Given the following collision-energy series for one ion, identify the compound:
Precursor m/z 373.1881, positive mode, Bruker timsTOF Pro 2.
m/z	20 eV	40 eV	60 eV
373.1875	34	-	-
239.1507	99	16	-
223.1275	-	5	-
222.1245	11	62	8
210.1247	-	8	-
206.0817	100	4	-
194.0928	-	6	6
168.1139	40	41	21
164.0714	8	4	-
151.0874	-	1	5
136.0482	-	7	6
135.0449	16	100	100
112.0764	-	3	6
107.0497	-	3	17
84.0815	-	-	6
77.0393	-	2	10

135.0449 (C8H7O2+) becomes the base peak at high energy, while 206.0817 (C11H12NO3+) holds that role at low energy.
Adduct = [M+H]+
Formula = C19H24N4O4
Smiles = Cc1ccc(C(=O)NCCC(=O)N2CCC(c3nc(C)no3)CC2)c(O)c1
Name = 2-hydroxy-4-methyl-N-{3-[4-(3-methyl-1,2,4-oxadiazol-5-yl)piperidin-1-yl]-3-oxopropyl}benzamide
